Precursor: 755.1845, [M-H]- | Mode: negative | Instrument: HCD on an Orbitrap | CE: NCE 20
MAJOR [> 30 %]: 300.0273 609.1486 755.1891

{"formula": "C36H36O18", "fragments": "609.1486 C27H29O16-", "class": "Flavonoids", "np_class": "Shikimates and Phenylpropanoids; Flavonoids", "name": "Quercetin 3-O-[2''-O-(6'''-O-p-coumaroyl)-b-D-glucopyranosyl]-a-L-rhamnopyranoside", "smiles": "CC1OC(Oc2c(-c3ccc(O)c(O)c3)oc3cc(O)cc(O)c3c2=O)C(OC2OC(COC(=O)C=Cc3ccc(O)cc3)C(O)C(O)C2O)C(O)C1O"}
